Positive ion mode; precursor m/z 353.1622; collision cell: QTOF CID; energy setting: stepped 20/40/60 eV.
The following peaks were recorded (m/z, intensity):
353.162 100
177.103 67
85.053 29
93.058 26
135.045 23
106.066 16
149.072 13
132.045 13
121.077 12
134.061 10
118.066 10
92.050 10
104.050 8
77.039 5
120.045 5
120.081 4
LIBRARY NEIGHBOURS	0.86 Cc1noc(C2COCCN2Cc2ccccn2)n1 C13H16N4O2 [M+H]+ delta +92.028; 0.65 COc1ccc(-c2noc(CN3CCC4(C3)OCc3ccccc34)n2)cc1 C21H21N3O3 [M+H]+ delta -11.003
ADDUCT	[M+H]+
CANDIDATE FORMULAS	C14H23F3N4OS (+1.3 ppm), C19H20N4O3 (+3.9 ppm), C16H30ClO4P (-6.0 ppm), C15H24F3N2O2P (+6.2 ppm); 54 CHNOPSFCl formulas within 10 ppm
FORMULA	C19H20N4O3
FRAGMENTS	177.103 C10H13N2O+, 106.066 C7H8N+, 93.058 C6H7N+
SMILES	COc1ccc(-c2nc(C3CN(Cc4ccccn4)CCO3)no2)cc1
